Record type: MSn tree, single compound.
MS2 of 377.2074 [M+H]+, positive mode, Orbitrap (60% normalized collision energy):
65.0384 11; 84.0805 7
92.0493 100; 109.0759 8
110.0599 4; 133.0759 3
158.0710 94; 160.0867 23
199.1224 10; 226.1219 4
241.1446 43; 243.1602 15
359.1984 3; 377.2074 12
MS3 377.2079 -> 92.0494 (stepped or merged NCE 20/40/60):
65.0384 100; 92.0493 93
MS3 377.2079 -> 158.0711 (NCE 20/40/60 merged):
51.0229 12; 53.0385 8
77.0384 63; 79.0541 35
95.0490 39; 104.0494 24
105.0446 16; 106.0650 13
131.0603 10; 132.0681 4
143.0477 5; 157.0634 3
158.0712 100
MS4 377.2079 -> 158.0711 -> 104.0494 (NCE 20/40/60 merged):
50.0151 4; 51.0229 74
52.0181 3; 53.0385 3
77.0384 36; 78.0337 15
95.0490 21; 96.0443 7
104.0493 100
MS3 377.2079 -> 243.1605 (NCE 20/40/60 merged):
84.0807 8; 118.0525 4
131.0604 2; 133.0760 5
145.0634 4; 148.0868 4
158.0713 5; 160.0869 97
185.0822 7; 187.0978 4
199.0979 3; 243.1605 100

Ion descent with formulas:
C21H25N6O+ -(C15H19N5O)-> C6H6N+
C21H25N6O+ -(C12H17N3O)-> C9H8N3+ -(C2H2N2)-> C7H6N+
C21H25N6O+ -(C7H6N2O)-> C14H19N4+
FORMULA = C21H24N6O
SMILES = c1(N2CCCCC2)nc(C(=O)NCc2cccnc2)nc2nc(C)cc(C)c12
NAME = 5,7-DIMETHYL-4-(PIPERIDIN-1-YL)-N-[(PYRIDIN-3-YL)METHYL]PYRIDO[2,3-D]PYRIMIDINE-2-CARBOXAMIDE
